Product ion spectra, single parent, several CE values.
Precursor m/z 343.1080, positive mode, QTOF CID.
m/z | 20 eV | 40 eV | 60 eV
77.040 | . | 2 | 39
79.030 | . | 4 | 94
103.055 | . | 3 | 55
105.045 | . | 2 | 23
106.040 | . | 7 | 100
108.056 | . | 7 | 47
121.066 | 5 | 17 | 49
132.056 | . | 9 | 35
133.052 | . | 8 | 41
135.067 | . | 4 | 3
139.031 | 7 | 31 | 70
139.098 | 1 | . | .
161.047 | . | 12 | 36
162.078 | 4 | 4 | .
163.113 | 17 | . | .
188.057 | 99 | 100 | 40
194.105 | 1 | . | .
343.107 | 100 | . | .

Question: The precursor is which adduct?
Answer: [M+H]+
Question: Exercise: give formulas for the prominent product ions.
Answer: 188.057 C8H6N5O+; 139.031 C8H8Cl+; 103.055 C8H7+; 77.040 C6H5+
Question: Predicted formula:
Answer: C16H15ClN6O
Question: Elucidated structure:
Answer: Cc1ccc(Cl)cc1CNC(=O)Nc1cnn(-c2ncccn2)c1
